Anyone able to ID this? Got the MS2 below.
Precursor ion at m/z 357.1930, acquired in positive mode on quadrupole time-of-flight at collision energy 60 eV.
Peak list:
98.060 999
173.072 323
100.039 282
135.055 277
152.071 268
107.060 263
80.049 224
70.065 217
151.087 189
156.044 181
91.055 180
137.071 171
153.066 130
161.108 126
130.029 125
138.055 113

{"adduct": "[M+H]+", "neutral_mass": "356.1848", "formula": "C19H24N4O3", "groups": "amide; lactam; benzene ring", "smiles": "C1CC(NC(=O)CCc2nc(-c3ccc(C(C)C)cc3)no2)CNC1=O"}
